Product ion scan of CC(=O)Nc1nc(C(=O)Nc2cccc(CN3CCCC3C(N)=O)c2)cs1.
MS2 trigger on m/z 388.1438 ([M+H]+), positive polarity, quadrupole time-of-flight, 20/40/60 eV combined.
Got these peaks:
388.1444 = 35
343.1228 = 76
274.0651 = 16
232.0546 = 100
205.0438 = 31
190.0231 = 10
189.0489 = 5
177.0487 = 4
173.0715 = 7
162.0380 = 7
146.0607 = 5
145.0770 = 3
132.0451 = 3
126.9967 = 2
Collision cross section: 195.0
